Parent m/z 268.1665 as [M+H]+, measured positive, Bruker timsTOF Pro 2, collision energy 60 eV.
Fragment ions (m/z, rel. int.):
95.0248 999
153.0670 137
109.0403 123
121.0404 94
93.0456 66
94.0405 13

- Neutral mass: 267.1583
- Formula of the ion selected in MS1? C13H22N3O3+
- Which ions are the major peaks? 153.0670 C7H9N2O2+, 121.0404 C6H5N2O+, 109.0403 C5H5N2O+, 95.0248 C4H3N2O+, 93.0456 C5H5N2+
- The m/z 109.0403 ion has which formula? C5H5N2O+
- Identify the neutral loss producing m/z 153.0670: C6H13NO
- What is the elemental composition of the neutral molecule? C13H21N3O3
- double_bond_equivalents: 5
- Which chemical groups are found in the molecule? amide, methoxy, pyrazole
- Resolved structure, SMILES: COCCn1ccc(C(=O)N2CCOCC(C)C2)n1
- Compound: 4-[1-(2-methoxyethyl)-1H-pyrazole-3-carbonyl]-6-methyl-1,4-oxazepane
